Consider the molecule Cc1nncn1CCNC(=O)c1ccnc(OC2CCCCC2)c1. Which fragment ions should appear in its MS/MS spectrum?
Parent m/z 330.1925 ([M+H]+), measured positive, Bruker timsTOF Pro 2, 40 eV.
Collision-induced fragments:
94.029 11 | 122.024 52 | 165.066 100 | 247.145 3
Collision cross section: 193.4
